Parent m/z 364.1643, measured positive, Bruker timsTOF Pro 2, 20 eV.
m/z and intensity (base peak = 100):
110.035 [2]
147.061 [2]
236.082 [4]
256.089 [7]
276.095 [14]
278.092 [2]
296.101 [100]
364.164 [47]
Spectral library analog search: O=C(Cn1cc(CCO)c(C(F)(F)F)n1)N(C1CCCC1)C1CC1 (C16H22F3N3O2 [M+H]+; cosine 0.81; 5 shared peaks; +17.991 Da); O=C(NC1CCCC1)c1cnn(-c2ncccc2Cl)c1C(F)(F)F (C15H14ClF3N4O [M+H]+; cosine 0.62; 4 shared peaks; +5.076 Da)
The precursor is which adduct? [M+H]+
Molecular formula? C19H20F3N3O
Key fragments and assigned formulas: 296.101 C14H13F3N3O+, 276.095 C14H12F2N3O+, 256.089 C14H11FN3O+, 236.082 C14H10N3O+
SMILES: O=C(Nc1ccnn1C1CCCC1)C1CC1c1ccccc1C(F)(F)F
Substance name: N-(1-cyclopentyl-1H-pyrazol-5-yl)-2-[2-(trifluoromethyl)phenyl]cyclopropane-1-carboxamide
